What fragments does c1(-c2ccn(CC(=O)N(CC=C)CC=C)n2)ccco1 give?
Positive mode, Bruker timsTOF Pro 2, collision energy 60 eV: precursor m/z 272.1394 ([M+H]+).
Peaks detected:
| m/z | rel. int. | ion |
|---|---|---|
| 65.040 | 11 |  |
| 77.039 | 20 | C6H5+ |
| 80.050 | 5 | C5H6N+ |
| 90.034 | 7 | C6H4N+ |
| 91.042 | 7 | C6H5N+ |
| 91.055 | 8 |  |
| 92.050 | 100 | C6H6N+ |
| 93.045 | 48 | C5H5N2+ |
| 105.045 | 7 | C6H5N2+ |
| 115.055 | 6 |  |
| 117.045 | 20 | C7H5N2+ |
| 117.058 | 11 |  |
| 118.029 | 7 | C7H4NO+ |
| 118.053 | 23 | C7H6N2+ |
| 119.061 | 82 | C7H7N2+ |
| 120.045 | 6 |  |
| 130.066 | 8 |  |
| 131.062 | 6 | C8H7N2+ |
| 147.056 | 43 | C8H7N2O+ |
| 157.077 | 6 |  |
